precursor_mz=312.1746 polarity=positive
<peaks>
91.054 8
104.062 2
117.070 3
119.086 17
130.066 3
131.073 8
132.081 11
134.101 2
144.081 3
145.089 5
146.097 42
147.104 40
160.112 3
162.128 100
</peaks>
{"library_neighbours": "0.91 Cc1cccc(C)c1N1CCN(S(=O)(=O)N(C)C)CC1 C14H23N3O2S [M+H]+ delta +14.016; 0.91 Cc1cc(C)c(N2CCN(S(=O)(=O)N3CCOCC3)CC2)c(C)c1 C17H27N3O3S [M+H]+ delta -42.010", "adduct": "[M+H]+", "formula": "C15H25N3O2S", "precursor_ion": "C15H26N3O2S+", "smiles": "N(C)(C)S(=O)(=O)N1CCN(c2c(C)cc(C)cc2C)CC1", "name": "4-mesityl-N,N-dimethyl-1-piperazinesulfonamide", "instrument": "Bruker timsTOF Pro 2", "collision_energy": "60 eV", "ccs": "168.7"}
